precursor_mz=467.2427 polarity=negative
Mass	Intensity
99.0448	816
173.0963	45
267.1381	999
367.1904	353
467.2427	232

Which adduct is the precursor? [M-H]-. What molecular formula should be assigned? C28H36O6. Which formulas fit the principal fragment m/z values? 367.1904 C23H27O4-; 267.1381 C18H19O2-; 173.0963 C12H13O-; 99.0448 C5H7O2-. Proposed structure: c1cc(OC(C)(CC)C(=O)O)ccc1C1(c2ccc(OC(C)(CC)C(=O)O)cc2)CCCCC1. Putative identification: clinofibrate. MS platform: Orbitrap ID-X. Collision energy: stepped or merged NCE 20/30/60.
